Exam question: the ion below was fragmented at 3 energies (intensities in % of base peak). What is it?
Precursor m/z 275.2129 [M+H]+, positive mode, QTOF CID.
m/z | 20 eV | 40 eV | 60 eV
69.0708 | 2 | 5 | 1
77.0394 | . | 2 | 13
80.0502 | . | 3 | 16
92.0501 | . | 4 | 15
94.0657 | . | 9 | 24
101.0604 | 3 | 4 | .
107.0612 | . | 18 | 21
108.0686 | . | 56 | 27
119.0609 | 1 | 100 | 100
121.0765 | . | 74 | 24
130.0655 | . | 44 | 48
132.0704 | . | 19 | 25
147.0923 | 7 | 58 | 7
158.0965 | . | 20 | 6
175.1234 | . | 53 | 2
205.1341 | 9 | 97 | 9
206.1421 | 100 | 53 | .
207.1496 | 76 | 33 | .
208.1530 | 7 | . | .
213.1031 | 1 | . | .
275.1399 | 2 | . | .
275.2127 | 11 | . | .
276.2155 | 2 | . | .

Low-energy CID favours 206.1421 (C12H18N2O+), whereas high-energy CID favours 119.0609 (C7H7N2+).
FORMULA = C17H26N2O
SMILES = CC(C)=CCNc1ccccc1N1CCC(CO)CC1
